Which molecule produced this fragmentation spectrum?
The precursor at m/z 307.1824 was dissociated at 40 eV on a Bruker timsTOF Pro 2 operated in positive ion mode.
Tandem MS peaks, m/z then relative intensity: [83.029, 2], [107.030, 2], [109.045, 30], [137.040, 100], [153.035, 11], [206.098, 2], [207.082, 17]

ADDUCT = [M+H]+
FORMULA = C17H23FN2O2
SMILES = NCC1CCN(C(=O)c2ccc(F)c(COCC3CC3)c2)C1
